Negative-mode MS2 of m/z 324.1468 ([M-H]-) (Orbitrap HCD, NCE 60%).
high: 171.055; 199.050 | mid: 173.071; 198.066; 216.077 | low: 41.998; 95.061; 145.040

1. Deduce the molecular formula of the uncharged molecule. C17H19N5O2
2. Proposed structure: Cc1n[nH]c(C)c1CNC(=O)CCc1nc(=O)c2ccccc2[nH]1
